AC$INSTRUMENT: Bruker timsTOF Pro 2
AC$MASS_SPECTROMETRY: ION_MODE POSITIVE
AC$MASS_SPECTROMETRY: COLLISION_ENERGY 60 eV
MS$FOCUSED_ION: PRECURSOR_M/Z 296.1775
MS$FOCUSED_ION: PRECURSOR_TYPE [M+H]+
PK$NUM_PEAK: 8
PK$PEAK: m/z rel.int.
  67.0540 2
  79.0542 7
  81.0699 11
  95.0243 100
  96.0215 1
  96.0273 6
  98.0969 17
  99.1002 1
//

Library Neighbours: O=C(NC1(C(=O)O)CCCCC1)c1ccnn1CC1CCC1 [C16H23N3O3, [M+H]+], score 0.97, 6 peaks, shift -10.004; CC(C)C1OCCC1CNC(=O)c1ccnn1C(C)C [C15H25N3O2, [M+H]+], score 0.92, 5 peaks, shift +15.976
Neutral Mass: 295.1696
Formula: C15H22FN3O2
Smiles: O=C(NC1CCCCC1F)c1ccnn1C1CCOCC1
